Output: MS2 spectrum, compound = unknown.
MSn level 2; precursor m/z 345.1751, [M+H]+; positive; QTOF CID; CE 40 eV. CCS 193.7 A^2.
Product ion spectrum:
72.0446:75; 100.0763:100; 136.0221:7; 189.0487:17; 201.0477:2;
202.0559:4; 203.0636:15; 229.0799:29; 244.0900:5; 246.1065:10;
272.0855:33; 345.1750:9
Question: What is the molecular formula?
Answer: C18H24N4OS
Question: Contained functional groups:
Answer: urea, pyridine, piperidine, thiazole
Question: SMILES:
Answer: CCN(CC)C(=O)N1CCC(c2nc(-c3ccncc3)cs2)CC1
